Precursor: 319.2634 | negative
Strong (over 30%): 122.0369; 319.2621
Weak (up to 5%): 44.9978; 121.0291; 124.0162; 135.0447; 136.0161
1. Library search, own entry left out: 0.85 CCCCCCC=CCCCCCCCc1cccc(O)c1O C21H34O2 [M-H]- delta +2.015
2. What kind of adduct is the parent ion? [M-H]-
3. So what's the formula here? C21H36O2
4. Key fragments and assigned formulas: 135.0447 C8H7O2-, 122.0369 C7H6O2-
5. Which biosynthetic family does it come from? Polyketides > Aromatic polyketides
6. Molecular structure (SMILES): CCCCCCCCCCCCCCCc1cccc(O)c1O
7. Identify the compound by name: 3-Pentadecylcatechol
8. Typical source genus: Gluta
9. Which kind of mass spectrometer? Orbitrap ID-X
10. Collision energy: NCE 20/60 merged
